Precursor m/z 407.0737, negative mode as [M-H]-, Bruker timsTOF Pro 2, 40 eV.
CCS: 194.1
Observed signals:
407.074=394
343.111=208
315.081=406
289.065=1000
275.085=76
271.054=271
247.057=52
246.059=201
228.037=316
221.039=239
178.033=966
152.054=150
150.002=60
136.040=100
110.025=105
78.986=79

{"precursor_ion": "C18H19N2O5S2-", "formula": "C18H20N2O5S2", "rdbe": "10", "groups": "amide; furan; thiophene", "smiles": "O=C(Nc1sc2c(c1C(=O)NC1CCS(=O)(=O)C1)CCCC2)c1ccco1", "name": "N-{3-[(1,1-dioxo-1lambda6-thiolan-3-yl)carbamoyl]-4,5,6,7-tetrahydro-1-benzothiophen-2-yl}furan-2-carboxamide"}
